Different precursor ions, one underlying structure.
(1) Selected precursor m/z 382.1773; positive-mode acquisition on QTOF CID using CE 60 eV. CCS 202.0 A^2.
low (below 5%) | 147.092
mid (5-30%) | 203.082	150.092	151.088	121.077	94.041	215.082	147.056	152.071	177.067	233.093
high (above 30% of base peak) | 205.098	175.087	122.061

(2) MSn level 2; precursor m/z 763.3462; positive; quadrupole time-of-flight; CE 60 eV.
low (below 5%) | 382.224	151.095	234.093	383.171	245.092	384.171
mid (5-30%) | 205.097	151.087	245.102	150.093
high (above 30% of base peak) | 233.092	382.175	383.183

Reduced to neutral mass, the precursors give 381.1700 from 382.1773 as [M+H]+; 381.1695 from 763.3462 as [2M+H]+.
Which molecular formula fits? C21H23N3O4
Peak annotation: from the [M+H]+ precursor, 205.098 C11H13N2O2+; 203.082 C11H11N2O2+; 175.087 C10H11N2O+; 150.092 C9H12NO+; 122.061 C7H8NO+
Compound: 1-(4-ethoxyphenyl)-5-oxo-N-{5H,7H,8H-pyrano[4,3-b]pyridin-3-yl}pyrrolidine-3-carboxamide
Structure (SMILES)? CCOc1ccc(N2CC(C(=O)Nc3cnc4c(c3)COCC4)CC2=O)cc1
